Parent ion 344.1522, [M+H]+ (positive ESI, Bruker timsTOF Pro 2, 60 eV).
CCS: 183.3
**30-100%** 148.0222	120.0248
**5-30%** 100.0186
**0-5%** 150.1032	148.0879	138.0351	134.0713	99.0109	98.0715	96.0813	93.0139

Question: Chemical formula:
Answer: C17H18FN5O2
Question: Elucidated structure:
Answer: Cn1cnnc1CC1(O)CCCN(C(=O)c2ccc(F)c(C#N)c2)C1
